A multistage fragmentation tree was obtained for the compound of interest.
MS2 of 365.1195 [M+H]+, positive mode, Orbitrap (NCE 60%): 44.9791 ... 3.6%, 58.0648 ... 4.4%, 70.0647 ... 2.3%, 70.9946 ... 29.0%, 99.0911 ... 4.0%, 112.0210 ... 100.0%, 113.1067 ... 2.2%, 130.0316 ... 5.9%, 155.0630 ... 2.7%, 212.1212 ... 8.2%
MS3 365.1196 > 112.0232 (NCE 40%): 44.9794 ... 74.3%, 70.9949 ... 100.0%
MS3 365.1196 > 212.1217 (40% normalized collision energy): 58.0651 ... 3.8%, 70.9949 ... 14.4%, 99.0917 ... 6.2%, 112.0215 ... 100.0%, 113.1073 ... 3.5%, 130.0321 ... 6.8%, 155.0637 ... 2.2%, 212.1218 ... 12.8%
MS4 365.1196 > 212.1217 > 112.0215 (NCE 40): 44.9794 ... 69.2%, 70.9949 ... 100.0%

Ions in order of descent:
C17H22ClN4OS+ -(C7H4ClNO)-> C10H18N3S+ -(C5H12N2)-> C5H6NS+
- Determine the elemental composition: C17H21ClN4OS
- Suggested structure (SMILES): Cc1nc(CN2CCCN(C(=O)Nc3cccc(Cl)c3)CC2)cs1
